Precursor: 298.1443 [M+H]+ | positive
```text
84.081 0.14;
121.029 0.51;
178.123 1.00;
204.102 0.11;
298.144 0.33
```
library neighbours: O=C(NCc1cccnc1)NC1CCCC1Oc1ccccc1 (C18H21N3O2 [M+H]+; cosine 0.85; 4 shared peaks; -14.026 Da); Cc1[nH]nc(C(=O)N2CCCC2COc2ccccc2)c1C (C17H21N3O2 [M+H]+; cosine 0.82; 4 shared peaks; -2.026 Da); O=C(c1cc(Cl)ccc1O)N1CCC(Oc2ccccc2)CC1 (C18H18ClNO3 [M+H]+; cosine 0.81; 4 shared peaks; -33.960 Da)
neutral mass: 297.1365
formula: C18H19NO3
fragments: 178.123 C11H16NO+; 121.029 C7H5O2+; 84.081 C5H10N+
diagnostic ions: 84.081 = tetrahydropyridinium (piperidine type)
smiles: O=C(c1ccccc1O)N1CCC(Oc2ccccc2)CC1
name: 2-(4-phenoxypiperidine-1-carbonyl)phenol
instrument: Bruker timsTOF Pro 2
collision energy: 20 eV
ccs: 173.3
